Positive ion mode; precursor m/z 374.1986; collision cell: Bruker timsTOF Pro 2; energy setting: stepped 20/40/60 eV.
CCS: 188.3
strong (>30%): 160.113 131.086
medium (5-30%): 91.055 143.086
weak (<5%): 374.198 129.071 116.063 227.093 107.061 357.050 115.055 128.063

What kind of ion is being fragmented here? [M+H]+. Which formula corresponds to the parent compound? C22H23N5O. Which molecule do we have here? 4,7-dimethyl-1-[(2-phenylpyrrolidin-1-yl)methyl]-4H,5H-[1,2,4]triazolo[4,3-a]quinazolin-5-one. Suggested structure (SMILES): Cc1ccc2c(c1)c(=O)n(C)c1nnc(CN3CCCC3c3ccccc3)n21.
